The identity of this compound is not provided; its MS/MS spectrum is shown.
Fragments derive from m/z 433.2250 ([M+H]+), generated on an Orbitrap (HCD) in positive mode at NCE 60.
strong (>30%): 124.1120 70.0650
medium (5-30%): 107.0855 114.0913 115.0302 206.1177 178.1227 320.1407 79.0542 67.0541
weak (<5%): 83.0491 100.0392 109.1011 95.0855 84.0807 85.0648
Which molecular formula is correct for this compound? C22H29FN4O4
Annotated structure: n1cc(F)cnc1OCC12CCCC1CN(C(=O)C1CC(=O)N(C3CCOCC3)C1)C2
